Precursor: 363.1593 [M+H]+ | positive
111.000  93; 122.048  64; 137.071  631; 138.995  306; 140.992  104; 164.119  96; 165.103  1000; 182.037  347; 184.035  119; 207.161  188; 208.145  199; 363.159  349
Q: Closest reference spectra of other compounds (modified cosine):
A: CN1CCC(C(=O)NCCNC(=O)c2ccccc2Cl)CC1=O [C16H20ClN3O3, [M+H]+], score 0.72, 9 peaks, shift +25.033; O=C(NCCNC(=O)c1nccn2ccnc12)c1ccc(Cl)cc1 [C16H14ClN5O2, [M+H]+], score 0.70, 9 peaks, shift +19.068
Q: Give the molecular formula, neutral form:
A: C18H23ClN4O2
Q: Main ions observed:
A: 208.145 C11H18N3O+; 207.161 C11H19N4+; 182.037 C9H9ClNO+; 165.103 C9H13N2O+; 164.119 C9H14N3+; 138.995 C7H4ClO+; 137.071 C7H9N2O+; 111.000 C6H4Cl+
Q: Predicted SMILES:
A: CCn1nc(C(C)C)cc1C(=O)NCCNC(=O)c1ccccc1Cl
Q: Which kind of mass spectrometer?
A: Bruker timsTOF Pro 2
Q: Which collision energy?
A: stepped 20/40/60 eV
Q: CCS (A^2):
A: 190.6
